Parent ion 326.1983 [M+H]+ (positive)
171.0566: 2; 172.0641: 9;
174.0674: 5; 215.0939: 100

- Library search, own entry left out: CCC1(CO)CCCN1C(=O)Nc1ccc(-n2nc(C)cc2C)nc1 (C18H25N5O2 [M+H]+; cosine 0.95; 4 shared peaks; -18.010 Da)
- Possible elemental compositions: C15H24FN5O2 (-1.2 ppm), C18H23N5O (+2.3 ppm), C18H31NS2 (+3.8 ppm), C12H28ClN5O3 (+9.1 ppm), C11H28N5O4P (+9.6 ppm); 21 CHNOPSFCl formulas within 10 ppm
- Which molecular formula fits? C18H23N5O
- Which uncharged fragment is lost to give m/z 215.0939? C7H13N
- Deduced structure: Cc1cc(C)n(-c2ccc(NC(=O)N3CC4C(C3)C4(C)C)cn2)n1
- Identified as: N-[6-(3,5-dimethyl-1H-pyrazol-1-yl)pyridin-3-yl]-6,6-dimethyl-3-azabicyclo[3.1.0]hexane-3-carboxamide
- Instrument: Bruker timsTOF Pro 2
- Collision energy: 40 eV
- CCS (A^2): 188.0
